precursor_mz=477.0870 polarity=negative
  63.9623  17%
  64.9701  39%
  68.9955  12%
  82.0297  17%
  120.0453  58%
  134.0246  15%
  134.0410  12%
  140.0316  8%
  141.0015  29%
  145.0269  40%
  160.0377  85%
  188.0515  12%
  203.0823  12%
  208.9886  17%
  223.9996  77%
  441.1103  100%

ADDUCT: [M+Cl]-
FORMULA: C20H21F3N2O4S
NEUTRAL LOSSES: ClH (hydrogen chloride) to 441.1103
GROUPS: lactam; sulfonamide; benzene ring; trifluoromethyl
SMILES: CCOc1ccc(N2CC(CNS(=O)(=O)c3ccccc3C(F)(F)F)CC2=O)cc1
INSTRUMENT: Orbitrap ID-X, MSn scans merged into one pseudo-MS2
COLLISION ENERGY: NCE 15/20/40/60 merged
